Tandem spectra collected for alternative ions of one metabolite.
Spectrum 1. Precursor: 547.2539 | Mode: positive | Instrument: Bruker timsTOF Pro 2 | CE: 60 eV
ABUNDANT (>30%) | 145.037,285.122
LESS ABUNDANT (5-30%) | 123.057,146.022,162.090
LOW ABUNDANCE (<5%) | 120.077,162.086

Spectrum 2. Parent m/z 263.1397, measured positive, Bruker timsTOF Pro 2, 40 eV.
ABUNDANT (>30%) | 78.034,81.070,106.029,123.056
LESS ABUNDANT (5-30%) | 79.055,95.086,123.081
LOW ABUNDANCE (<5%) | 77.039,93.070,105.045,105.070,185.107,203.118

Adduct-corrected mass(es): 262.1323 from 547.2539 as [2M+Na]+; 262.1324 from 263.1397 as [M+H]+.
Identify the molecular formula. C14H18N2O3. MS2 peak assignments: from the [2M+Na]+ precursor, 285.122 C14H18N2NaO3+, 146.022 C6H5NNaO2+, 145.037 C6H6N2NaO+. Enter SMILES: O=C(O)CC1(NC(=O)c2ccccn2)CCCCC1.
